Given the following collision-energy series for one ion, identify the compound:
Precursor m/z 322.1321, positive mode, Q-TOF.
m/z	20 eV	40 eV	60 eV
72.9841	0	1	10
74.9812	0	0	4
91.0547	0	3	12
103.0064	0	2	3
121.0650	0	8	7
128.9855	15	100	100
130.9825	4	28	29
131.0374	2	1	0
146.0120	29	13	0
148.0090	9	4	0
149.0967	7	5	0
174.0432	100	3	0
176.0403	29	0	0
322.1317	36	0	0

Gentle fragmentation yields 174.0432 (C6H9ClN3O+) as the main ion, while stronger fragmentation makes 128.9855 (C4H2ClN2O+) the main ion.
adduct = [M+H]+
formula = C16H20ClN3O2
smiles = CCn1ncc(Cl)c1C(=O)NC(C)(C)c1ccccc1OC
